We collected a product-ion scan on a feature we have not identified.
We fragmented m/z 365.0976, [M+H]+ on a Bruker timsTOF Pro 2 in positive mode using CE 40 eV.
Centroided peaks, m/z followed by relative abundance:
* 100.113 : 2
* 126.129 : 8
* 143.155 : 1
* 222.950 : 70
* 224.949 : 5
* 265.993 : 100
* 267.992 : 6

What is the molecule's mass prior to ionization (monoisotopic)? 364.0899
Best-matching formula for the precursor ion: C16H22BrN4O+
What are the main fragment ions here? 265.993 C10H9BrN3O+; 222.950 C8H4BrN2O+; 126.129 C8H16N+
Ion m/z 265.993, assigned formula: C10H9BrN3O+
Determine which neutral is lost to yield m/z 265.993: C6H13N
Formula: C16H21BrN4O
Number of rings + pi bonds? 8
Which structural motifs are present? amide, tertiary amine, pyridine, piperidine, aryl bromide
In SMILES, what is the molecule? CC1CCCN(CCNC(=O)c2c[nH]c3ncc(Br)cc23)C1
